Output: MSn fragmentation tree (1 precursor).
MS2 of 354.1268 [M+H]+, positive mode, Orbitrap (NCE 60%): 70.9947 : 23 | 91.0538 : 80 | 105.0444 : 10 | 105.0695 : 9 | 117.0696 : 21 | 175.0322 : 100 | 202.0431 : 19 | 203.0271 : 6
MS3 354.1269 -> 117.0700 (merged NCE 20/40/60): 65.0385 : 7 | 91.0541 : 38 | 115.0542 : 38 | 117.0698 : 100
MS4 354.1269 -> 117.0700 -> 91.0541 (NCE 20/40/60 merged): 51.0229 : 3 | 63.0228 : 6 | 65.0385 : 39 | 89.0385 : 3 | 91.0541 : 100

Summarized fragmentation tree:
C19H20N3O2S+ -(C10H11N3O2S)-> C9H9+ -(C2H2)-> C7H7+
Question: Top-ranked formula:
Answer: C19H19N3O2S
Question: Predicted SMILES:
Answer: O=C(Cc1csc(-c2ccccn2)n1)NC(CO)Cc1ccccc1
